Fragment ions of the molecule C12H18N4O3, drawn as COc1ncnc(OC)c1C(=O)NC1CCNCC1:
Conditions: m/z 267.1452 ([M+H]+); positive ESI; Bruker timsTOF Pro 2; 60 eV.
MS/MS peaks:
ABUNDANT [above 30% of base peak]: 84.081 [C5H10N+] 167.046 [C7H7N2O3+]
LESS ABUNDANT [5-30%]: 67.055 [C5H7+] 82.029 [C4H4NO+] 83.013 83.025 95.024 [C4H3N2O+] 120.082 124.024 125.036 [C5H5N2O2+]
CCS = 162.7
